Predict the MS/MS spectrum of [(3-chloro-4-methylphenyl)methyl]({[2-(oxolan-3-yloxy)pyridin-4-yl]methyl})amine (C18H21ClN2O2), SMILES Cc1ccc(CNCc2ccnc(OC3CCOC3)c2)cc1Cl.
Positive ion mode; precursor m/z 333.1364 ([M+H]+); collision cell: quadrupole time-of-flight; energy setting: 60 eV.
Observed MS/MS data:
Ion m/z	Relative intensity	assignment
77.0393	46	C6H5+
96.0448	2	C5H6NO+
102.0469	5	C8H6+
103.0547	67	C8H7+
104.0622	27	C8H8+
139.0314	100	C8H8Cl+
Ion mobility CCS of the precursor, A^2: 192.0
